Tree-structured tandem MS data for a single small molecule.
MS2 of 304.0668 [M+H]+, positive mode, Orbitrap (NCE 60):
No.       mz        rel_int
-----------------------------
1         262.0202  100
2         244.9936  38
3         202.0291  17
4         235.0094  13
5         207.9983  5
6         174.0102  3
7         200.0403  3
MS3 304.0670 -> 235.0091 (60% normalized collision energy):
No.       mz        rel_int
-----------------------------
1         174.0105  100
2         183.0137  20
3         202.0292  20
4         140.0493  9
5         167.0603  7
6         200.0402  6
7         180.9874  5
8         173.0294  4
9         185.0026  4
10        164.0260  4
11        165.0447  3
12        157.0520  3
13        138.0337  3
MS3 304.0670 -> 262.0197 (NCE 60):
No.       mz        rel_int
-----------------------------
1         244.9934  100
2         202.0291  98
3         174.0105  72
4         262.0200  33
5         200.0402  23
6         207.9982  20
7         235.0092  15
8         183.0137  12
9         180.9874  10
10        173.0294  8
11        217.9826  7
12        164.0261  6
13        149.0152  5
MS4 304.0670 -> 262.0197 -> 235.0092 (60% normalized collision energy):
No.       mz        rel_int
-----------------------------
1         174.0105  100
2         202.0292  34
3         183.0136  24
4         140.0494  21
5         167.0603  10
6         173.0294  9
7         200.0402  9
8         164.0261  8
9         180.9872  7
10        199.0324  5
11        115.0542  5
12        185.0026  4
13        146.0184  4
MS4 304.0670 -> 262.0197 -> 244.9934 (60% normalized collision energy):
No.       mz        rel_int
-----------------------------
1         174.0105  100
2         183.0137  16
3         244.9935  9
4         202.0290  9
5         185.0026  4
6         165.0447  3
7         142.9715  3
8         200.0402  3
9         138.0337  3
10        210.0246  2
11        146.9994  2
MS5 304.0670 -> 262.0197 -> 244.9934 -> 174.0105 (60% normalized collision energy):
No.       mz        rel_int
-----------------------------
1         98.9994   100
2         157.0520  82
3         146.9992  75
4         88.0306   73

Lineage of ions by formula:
C15H15ClN3S+ -(C3H6)-> C12H9ClN3S+ -(CHN)-> C11H8ClN2S+
C15H15ClN3S+ -(C3H6)-> C12H9ClN3S+ -(H3N)-> C12H6ClN2S+
1. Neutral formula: C15H14ClN3S
2. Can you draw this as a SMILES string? CC(C)Nc1ncnc2cc(-c3ccc(Cl)cc3)sc12
